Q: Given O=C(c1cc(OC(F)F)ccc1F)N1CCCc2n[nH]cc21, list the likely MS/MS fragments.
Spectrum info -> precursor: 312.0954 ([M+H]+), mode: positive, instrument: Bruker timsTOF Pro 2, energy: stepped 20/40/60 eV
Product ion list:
83.030 3
111.025 5
113.020 11
133.027 2
139.020 30
189.017 100
244.089 9
292.090 2
312.096 94
CCS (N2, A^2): 173.9
